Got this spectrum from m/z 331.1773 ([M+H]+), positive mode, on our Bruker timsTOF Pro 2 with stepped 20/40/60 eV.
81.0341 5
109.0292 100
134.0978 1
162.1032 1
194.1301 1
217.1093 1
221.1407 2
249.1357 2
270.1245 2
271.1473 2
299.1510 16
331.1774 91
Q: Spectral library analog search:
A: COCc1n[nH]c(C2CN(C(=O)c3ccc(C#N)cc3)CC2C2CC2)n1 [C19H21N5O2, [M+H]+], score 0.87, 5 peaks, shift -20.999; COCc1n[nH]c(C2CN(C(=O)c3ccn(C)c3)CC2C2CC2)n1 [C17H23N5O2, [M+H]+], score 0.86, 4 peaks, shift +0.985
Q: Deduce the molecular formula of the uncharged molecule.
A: C17H22N4O3
Q: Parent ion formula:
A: C17H23N4O3+
Q: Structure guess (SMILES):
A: COCc1n[nH]c(C2CN(C(=O)c3coc(C)c3)CC2C2CC2)n1
